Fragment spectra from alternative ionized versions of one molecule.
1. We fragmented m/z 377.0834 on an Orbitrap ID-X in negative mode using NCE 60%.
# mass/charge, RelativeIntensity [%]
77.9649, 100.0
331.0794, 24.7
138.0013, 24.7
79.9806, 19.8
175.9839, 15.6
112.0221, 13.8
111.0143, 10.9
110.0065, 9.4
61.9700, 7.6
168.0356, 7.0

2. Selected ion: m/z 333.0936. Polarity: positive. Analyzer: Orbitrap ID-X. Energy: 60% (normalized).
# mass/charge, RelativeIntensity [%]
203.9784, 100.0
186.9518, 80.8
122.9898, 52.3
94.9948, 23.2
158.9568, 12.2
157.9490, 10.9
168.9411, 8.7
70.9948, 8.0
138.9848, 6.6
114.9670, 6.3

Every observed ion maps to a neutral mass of 332.0852 from 377.0834 as [M+HCOO]-, 332.0863 from 333.0936 as [M+H]+.
formula: C13H20N2O4S2
fragments: from the [M+HCOO]- precursor, 331.0794 C13H19N2O4S2-; 175.9839 C5H6NO2S2-; 79.9806 H2NO2S-; 77.9649 NO2S-; 61.9700 NOS-
smiles: Cc1cc(S(N)(=O)=O)sc1C(=O)N(C)CC1CCCOC1
name: N,3-dimethyl-N-[(oxan-3-yl)methyl]-5-sulfamoylthiophene-2-carboxamide
